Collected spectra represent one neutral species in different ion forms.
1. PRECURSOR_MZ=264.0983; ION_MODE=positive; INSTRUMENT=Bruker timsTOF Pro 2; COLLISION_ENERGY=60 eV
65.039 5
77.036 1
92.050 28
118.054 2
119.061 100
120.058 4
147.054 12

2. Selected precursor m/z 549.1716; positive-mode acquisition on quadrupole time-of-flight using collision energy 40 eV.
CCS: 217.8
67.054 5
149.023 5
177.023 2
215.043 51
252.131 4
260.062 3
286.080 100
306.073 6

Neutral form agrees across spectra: 263.0910 from 264.0983 as [M+H]+, 263.0912 from 549.1716 as [2M+Na]+.
formula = C12H13N3O4
fragments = from the [2M+Na]+ precursor, 286.080 C12H13N3NaO4+
name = (2S)-2-[2-(2-oxo-2,3-dihydro-1H-1,3-benzodiazol-1-yl)acetamido]propanoic acid
smiles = CC(NC(=O)Cn1c(=O)[nH]c2ccccc21)C(=O)O
